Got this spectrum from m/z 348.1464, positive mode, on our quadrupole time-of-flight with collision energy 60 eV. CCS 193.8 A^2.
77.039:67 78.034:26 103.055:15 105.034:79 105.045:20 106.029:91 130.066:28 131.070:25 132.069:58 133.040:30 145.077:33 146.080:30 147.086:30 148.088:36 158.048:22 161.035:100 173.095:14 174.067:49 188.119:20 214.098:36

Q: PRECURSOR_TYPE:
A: [M+H]+
Q: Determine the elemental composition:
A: C19H17N5O2
Q: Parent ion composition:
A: C19H18N5O2+
Q: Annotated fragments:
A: 161.035 C8H5N2O2+, 105.034 C7H5O+, 77.039 C6H5+
Q: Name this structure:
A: N-[4-(3,5-dimethyl-1H-pyrazol-1-yl)phenyl]-5-(furan-2-yl)-1H-pyrazole-3-carboxamide
Q: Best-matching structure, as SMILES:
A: Cc1cc(C)n(-c2ccc(NC(=O)c3cc(-c4ccco4)[nH]n3)cc2)n1
